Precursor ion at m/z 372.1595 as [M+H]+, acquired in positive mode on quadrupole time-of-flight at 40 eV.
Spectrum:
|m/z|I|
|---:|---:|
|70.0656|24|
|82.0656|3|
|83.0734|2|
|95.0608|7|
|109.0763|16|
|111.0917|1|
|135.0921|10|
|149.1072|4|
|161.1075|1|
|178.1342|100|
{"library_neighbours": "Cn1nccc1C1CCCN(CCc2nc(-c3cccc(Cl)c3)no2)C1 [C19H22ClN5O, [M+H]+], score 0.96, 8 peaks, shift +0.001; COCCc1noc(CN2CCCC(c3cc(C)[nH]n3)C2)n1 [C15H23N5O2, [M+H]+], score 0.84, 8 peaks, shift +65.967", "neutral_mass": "371.1513", "candidate_formulas": "C13H26FN3O6S (-1.1 ppm), C19H22ClN5O (+2.5 ppm), C9H19F6N7O2 (+4.8 ppm), C15H26N5O2PS (-6.1 ppm), C12H21N9O3S (+9.2 ppm); 76 CHNOPSFCl formulas within 10 ppm", "formula": "C19H22ClN5O", "fragments": "178.1342 C10H16N3+, 109.0763 C6H9N2+, 70.0656 C4H8N+", "smiles": "Cn1nccc1C1CCCN(CCc2nc(-c3ccc(Cl)cc3)no2)C1", "name": "1-{2-[3-(4-chlorophenyl)-1,2,4-oxadiazol-5-yl]ethyl}-3-(1-methyl-1H-pyrazol-5-yl)piperidine"}
